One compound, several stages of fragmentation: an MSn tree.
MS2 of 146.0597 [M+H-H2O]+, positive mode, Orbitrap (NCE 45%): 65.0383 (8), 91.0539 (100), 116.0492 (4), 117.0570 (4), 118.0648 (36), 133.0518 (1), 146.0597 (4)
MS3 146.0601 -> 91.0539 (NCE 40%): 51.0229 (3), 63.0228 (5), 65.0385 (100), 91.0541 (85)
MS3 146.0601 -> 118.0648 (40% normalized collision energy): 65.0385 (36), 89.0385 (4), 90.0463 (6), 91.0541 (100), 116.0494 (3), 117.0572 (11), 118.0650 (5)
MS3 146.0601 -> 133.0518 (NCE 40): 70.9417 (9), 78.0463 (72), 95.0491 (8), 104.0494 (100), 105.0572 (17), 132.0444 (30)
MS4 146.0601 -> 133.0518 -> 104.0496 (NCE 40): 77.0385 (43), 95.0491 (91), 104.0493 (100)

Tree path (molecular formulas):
C9H8NO+ -(C2HNO)-> C7H7+
C9H8NO+ -(CO)-> C8H8N+
C9H8NO+ -(CH)-> C8H7NO+ -(CHO)-> C7H6N+
Composition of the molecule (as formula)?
C9H9NO2
Identify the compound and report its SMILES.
O=C(O)c1cccc2c1NCC2
